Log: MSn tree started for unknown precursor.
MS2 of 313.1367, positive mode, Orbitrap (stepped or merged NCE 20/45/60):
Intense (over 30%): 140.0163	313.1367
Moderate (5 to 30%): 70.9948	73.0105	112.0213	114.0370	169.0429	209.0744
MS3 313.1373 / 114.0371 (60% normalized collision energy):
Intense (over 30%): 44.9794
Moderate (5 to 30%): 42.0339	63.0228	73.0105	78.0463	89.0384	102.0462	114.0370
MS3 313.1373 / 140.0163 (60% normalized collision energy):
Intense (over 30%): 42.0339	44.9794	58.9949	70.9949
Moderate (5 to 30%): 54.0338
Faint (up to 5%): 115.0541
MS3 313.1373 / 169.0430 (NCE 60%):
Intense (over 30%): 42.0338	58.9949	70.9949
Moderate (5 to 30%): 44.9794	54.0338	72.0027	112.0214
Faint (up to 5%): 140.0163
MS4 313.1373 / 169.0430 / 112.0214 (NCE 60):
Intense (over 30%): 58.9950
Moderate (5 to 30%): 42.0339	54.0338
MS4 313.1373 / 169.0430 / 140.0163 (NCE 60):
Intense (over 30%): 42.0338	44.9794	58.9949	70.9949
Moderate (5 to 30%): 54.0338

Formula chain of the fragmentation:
C18H21N2OS+, minus C13H13NO gives C5H8NS+
C18H21N2OS+, minus C12H15N gives C6H6NOS+
C18H21N2OS+, minus C11H12 gives C7H9N2OS+, minus C2H3NO gives C5H6NS+
C18H21N2OS+, minus C11H12 gives C7H9N2OS+, minus CH3N gives C6H6NOS+
adduct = [M+H]+
formula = C18H20N2OS
smiles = Cc1nc(C)c(C(=O)N2CC3(CC(c4ccccc4)C3)C2)s1
name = 2-(2,4-dimethyl-1,3-thiazole-5-carbonyl)-6-phenyl-2-azaspiro[3.3]heptane
